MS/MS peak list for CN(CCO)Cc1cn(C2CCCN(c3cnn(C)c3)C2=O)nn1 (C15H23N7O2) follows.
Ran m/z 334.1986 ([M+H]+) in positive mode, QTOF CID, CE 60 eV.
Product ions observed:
Intense [>30%]	108.0558 [C5H6N3+]; 150.1022
Moderate [5-30%]	79.0522; 82.0654 [C5H8N+]; 83.0607 [C4H7N2+]; 95.0597; 110.0714 [C5H8N3+]; 148.0894 [C8H10N3+]
